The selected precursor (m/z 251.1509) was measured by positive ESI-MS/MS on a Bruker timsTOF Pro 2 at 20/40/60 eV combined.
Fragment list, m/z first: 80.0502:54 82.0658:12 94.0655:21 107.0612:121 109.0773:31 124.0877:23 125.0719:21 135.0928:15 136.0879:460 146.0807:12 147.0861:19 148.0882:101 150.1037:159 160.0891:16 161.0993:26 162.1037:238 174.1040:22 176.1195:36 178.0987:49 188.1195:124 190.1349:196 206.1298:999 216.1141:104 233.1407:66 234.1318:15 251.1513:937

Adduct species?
[M+H]+
Proposed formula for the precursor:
C12H19N4O2+
Which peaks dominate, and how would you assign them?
206.1298 C11H16N3O+, 190.1349 C11H16N3+, 162.1037 C9H12N3+, 150.1037 C8H12N3+, 136.0879 C7H10N3+
What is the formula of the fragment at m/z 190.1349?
C11H16N3+
Which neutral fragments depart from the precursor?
CH3NO (formamide (or NH3 + CO)) to 206.1298
What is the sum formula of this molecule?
C12H18N4O2
Ring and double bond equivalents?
6
Structure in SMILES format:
Cc1cnc(N2CCCC(O)(C(N)=O)C2)nc1C
